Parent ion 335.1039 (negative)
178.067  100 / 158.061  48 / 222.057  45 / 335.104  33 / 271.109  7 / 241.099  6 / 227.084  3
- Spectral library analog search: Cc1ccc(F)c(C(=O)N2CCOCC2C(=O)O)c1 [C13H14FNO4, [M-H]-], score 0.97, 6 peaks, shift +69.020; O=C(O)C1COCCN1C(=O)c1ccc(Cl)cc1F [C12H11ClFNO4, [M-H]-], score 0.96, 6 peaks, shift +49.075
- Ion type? [M-H]-
- Exact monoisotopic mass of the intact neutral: 336.1121
- Top-ranked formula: C16H17FN2O5
- Rings/DBs: 9
- Identify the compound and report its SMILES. O=C(O)C1COCCN1C(=O)c1cc(N2CCCC2=O)ccc1F
- Instrument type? Bruker timsTOF Pro 2
- Energy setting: 20/40/60 eV combined
- Collision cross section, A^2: 183.6
